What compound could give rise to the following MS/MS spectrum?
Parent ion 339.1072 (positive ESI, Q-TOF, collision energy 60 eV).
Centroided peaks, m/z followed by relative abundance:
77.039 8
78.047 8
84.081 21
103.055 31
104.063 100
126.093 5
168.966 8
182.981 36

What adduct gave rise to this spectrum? [M+H]+. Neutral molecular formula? C16H23BrN2O. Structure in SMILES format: CNCC1CCCN1C(=O)CC(C)c1ccccc1Br.
